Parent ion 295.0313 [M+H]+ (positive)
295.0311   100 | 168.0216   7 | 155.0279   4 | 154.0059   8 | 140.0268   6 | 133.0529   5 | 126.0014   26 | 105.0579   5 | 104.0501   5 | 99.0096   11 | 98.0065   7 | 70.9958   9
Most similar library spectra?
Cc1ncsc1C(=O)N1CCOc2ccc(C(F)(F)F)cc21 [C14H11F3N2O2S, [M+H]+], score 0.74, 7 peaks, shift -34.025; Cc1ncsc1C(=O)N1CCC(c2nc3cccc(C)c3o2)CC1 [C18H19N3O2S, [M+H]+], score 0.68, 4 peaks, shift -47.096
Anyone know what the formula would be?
C13H11ClN2O2S
Report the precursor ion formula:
C13H12ClN2O2S+
Total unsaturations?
9
Groups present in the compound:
amide, benzene ring, thiazole, aryl chloride
Please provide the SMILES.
c1cc(Cl)c2c(c1)N(C(=O)c1scnc1C)CCO2
Compound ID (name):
8-chloro-4-(4-methyl-1,3-thiazole-5-carbonyl)-3,4-dihydro-2H-1,4-benzoxazine
Which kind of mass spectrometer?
Bruker timsTOF Pro 2
Energy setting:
20/40/60 eV combined
Collision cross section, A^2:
165.6
